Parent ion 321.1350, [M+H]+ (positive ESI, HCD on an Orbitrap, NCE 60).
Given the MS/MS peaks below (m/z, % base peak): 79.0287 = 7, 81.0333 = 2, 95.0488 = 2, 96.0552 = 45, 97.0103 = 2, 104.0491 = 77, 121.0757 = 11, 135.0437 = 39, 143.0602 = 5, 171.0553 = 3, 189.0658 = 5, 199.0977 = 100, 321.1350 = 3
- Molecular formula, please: C18H16N4O2
- Identify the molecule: 6-amino-5-(1,3-benzodioxol-5-ylmethyl)-2-phenyl-4-pyrimidinylamine
- SMILES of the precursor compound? Nc1nc(-c2ccccc2)nc(N)c1Cc1ccc2c(c1)OCO2
